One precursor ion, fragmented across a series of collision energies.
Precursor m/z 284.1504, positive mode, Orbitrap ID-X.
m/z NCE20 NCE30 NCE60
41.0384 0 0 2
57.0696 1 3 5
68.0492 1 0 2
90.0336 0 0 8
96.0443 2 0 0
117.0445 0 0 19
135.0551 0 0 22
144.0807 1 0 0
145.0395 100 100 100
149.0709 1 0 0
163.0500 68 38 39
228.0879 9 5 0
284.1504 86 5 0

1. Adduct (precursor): [M+H]+
2. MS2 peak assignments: 145.0395 C8H5N2O+; 135.0551 C7H7N2O+; 117.0445 C7H5N2+
3. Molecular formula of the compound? C15H17N5O
4. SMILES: CC(C)Cn1cc(NC(=O)c2ncn3ccccc23)cn1
